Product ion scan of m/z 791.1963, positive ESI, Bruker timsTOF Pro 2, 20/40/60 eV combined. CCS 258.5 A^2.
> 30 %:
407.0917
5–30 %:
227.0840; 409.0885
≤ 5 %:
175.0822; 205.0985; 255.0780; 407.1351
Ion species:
[2M+Na]+
Exact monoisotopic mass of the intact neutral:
384.1023
Suggest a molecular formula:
C16H21ClN4O3S
Unsaturation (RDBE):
8
Identify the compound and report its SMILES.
CS(=O)(=O)NCC1CCCCN1Cc1nc(-c2ccc(Cl)cc2)no1
